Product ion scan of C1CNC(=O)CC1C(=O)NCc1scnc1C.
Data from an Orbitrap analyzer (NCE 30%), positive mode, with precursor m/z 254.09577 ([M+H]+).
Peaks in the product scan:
abundant (above 30% of base peak): 112.02175 [C5H6NS+]
less abundant (5-30%): 100.02169 [C4H6NS+] / 126.05527 [C6H8NO2+] / 143.08191 [C6H11N2O2+]
